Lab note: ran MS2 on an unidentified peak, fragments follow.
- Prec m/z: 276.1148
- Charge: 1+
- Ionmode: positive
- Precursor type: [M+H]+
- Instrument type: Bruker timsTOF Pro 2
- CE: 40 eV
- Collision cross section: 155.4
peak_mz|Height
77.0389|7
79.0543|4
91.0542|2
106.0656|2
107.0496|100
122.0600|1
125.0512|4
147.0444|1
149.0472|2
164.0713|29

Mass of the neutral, [M+H]+ basis: 276.1148 - 1.0073 = 275.1075 Da
Exam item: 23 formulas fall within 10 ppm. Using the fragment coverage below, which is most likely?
C15H18NO2P 0.0 ppm, 100%
C7H14FN9S -0.6 ppm, 100%
C14H14FN3O2 +1.9 ppm, 100%
C11H15F2N3O3 -2.3 ppm, 99%
C9H15ClFN7 +5.0 ppm, 100%
Tie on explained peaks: C14H14FN3O2 vs C15H18NO2P. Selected C14H14FN3O2 at +1.9 ppm, RDBE 9.
Fragment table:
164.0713 C9H10NO2+, loss of C5H5FN2
125.0512 C6H6FN2+, loss of C8H9NO2
107.0496 C7H7O+, loss of C7H8FN3O
79.0543 C6H7+, loss of C8H8FN3O2
77.0389 C6H5+, loss of C8H10FN3O2; phenyl
What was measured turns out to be NC(=O)COc1cccc(CNc2ncccc2F)c1, i.e. C14H14FN3O2.
